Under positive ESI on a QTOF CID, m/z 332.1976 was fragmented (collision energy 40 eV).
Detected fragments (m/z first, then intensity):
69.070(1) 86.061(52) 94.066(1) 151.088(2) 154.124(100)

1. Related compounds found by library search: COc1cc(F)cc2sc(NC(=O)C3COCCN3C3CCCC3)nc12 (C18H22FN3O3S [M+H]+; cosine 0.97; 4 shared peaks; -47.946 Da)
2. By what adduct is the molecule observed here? [M+H]+
3. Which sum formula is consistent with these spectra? C18H25N3O3
4. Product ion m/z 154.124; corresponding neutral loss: C9H10N2O2
5. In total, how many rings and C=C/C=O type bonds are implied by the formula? 8
6. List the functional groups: amide; tertiary amine; benzene ring; morpholine
7. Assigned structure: CNC(=O)c1cccc(NC(=O)C2COCCN2CC2CCC2)c1
